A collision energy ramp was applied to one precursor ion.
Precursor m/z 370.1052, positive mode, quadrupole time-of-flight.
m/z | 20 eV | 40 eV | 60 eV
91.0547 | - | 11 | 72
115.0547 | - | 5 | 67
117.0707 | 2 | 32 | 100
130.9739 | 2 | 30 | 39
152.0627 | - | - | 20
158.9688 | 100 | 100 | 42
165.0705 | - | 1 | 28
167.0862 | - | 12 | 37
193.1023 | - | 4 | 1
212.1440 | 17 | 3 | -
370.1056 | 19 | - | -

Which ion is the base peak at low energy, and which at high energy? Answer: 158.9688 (C4H3N2OS2+) and 117.0707 (C9H9+), respectively.
- Adduct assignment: [M+H]+
- Label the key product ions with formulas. 212.1440 C15H18N+; 167.0862 C13H11+; 165.0705 C13H9+; 158.9688 C4H3N2OS2+; 130.9739 C3H3N2S2+; 117.0707 C9H9+; 115.0547 C9H7+; 91.0547 C7H7+
- What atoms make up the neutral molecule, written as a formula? C19H19N3OS2
- Putative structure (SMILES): N(CCC(c1ccccc1)c1ccccc1)C(=O)CSc1nncs1
- Record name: N-(3,3-diphenylpropyl)-2-(1,3,4-thiadiazol-2-ylsulfanyl)acetamide
